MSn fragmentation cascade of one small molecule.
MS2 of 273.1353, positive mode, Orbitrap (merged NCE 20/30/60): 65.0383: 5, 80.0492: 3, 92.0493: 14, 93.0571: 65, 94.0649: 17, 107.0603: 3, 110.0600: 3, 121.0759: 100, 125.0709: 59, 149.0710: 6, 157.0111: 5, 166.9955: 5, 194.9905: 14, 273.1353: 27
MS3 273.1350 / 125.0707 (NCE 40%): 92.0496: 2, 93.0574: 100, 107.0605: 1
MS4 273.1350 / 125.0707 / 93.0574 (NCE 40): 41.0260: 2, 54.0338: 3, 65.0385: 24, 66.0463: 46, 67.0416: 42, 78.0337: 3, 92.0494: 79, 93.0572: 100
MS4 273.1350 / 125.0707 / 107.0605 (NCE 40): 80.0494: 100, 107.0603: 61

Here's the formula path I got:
C14H17N4O2+, minus C8H8N2O gives C6H9N2O+, minus H2NO gives C6H7N+
C14H17N4O2+, minus C8H8N2O gives C6H9N2O+, minus H2O gives C6H7N2+
1. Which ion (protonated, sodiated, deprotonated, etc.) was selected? [M+H]+
2. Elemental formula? C14H16N4O2
3. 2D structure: O=C(NOCc1cccnc1)C1CCCc2cn[nH]c21
